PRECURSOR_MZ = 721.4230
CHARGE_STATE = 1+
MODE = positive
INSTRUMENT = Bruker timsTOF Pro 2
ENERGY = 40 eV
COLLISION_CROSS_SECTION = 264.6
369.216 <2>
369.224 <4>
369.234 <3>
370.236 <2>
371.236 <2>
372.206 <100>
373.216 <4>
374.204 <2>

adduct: [2M+Na]+
neutral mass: 349.2166
formula: C19H28FN3O2
fragments: 372.206 C19H28FN3NaO2+
